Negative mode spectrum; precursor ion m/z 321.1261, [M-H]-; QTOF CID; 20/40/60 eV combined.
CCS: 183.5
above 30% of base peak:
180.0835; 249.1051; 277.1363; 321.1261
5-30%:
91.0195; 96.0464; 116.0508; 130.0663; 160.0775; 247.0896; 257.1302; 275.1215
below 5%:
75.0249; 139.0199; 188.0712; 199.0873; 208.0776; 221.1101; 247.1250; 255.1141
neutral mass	322.1329
precursor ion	C16H18FN2O4-
fragments	277.1363 C15H18FN2O2-, 275.1215 C15H16FN2O2-, 249.1051 C13H14FN2O2-, 247.0896 C13H12FN2O2-, 199.0873 C12H11N2O-, 180.0835 C10H11FNO-, 130.0663 C9H8N-, 116.0508 C8H6N-
neutral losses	CO2 (carbon dioxide) to 277.1363, CH2O2 (formic acid (or H2O + CO)) to 275.1215, C3H6O2 (C3H6O2 (methyl acetate or propionic acid)) to 247.0896
formula	C16H19FN2O4
rdbe	8
groups	carboxylic acid, amide, aniline nitrogen, benzene ring, morpholine, pyrrolidine, aryl fluoride
smiles	O=C(O)C1CCCN1C(=O)c1ccc(N2CCOCC2)c(F)c1
name	(2R)-1-[3-fluoro-4-(morpholin-4-yl)benzoyl]pyrrolidine-2-carboxylic acid
